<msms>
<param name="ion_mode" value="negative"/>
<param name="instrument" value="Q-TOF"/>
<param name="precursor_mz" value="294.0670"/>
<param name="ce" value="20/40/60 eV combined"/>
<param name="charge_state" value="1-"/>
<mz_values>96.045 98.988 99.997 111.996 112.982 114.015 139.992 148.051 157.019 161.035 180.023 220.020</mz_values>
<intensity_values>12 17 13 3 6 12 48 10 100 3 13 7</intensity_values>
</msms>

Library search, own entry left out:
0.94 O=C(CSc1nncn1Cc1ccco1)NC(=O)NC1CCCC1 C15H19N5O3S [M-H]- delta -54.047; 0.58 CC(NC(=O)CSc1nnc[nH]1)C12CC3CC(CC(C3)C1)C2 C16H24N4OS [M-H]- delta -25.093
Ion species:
[M-H]-
Possible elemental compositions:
C11H13N5O3S (+1.2 ppm), C9H18N3O4PS (-4.4 ppm), C10H16Cl2FN5 (-8.1 ppm); 44 CHNOPSFCl formulas within 10 ppm
Chemical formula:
C11H13N5O3S
Report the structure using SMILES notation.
CNC(=O)NC(=O)CSc1nncn1Cc1ccco1
